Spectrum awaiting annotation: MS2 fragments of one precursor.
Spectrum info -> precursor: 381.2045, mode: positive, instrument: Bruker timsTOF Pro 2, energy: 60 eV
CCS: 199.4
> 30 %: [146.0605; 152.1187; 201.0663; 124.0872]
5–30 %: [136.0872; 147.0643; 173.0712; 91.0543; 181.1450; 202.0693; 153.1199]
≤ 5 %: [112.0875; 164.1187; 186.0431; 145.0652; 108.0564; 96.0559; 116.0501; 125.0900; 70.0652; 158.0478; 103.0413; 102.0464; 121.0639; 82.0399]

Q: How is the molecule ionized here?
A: [M+H]+
Q: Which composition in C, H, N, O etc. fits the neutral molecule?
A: C20H24N6O2
Q: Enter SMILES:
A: n1ncn(CC)c1C1CCCN(C(=O)c2cc(-c3ccc(OC)cc3)n[nH]2)C1
Q: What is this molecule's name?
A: 3-(4-ethyl-4H-1,2,4-triazol-3-yl)-1-[3-(4-methoxyphenyl)-1H-pyrazole-5-carbonyl]piperidine
